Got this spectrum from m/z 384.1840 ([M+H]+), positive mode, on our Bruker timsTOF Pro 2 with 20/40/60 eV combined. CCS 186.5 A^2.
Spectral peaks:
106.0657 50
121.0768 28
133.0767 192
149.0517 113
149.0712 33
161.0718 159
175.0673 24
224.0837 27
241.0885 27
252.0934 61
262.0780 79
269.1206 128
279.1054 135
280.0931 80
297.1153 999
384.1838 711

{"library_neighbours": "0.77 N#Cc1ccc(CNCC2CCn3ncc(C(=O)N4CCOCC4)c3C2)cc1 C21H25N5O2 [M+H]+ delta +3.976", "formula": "C20H22FN5O2", "fragments": "297.1153 C16H14FN4O+, 279.1054 C16H12FN4+, 269.1206 C15H14FN4+, 252.0934 C15H11FN3+, 149.0712 C8H9N2O+, 149.0517 C8H6FN2+", "groups": "amide; aniline nitrogen; nitrile; benzene ring; piperidine; morpholine; pyrazole", "smiles": "N#Cc1c(F)cccc1N1CCCC(c2n[nH]cc2C(=O)N2CCOCC2)C1"}
